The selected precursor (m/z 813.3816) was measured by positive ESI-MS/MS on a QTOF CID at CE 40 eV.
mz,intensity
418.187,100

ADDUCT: [2M+Na]+
FORMULA: C21H25N5O3
